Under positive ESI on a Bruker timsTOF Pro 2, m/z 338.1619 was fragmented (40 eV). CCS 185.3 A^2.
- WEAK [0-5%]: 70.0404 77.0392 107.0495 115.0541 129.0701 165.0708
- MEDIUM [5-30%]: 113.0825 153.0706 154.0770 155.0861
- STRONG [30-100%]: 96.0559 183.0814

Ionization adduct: [M+H]+. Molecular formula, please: C18H19N5O2. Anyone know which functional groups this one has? urea, benzene ring. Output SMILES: c1cc(Oc2ccccc2)ccc1CNC(=O)NC(C)c1nc[nH]n1. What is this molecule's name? 1-[(4-phenoxyphenyl)methyl]-3-[1-(1H-1,2,4-triazol-3-yl)ethyl]urea.
